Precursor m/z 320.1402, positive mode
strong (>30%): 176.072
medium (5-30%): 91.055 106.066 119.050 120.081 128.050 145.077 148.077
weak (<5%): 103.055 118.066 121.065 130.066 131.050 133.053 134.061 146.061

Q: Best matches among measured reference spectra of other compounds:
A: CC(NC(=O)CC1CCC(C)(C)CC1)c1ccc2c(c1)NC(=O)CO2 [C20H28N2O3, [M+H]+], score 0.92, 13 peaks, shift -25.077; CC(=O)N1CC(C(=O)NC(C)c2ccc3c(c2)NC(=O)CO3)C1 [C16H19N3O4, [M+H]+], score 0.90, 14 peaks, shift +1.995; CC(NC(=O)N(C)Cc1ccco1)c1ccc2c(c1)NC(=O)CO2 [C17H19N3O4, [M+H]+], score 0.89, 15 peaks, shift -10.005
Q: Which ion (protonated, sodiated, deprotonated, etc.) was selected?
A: [M+H]+
Q: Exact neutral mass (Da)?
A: 319.1321
Q: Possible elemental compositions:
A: C19H17N3O2 (+2.7 ppm), C10H20F3N3O5 (-8.1 ppm), C14H15F2N7 (-8.7 ppm), C24H17N (-10.0 ppm); 42 CHNOPSFCl formulas within 10 ppm
Q: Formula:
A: C19H17N3O2
Q: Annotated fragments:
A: 176.072 C10H10NO2+; 148.077 C9H10NO+; 145.077 C9H9N2+
Q: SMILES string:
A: CC(Nc1ccc2ccccc2n1)c1ccc2c(c1)NC(=O)CO2
Q: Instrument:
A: Bruker timsTOF Pro 2
Q: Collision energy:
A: 40 eV
Q: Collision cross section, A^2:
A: 176.9
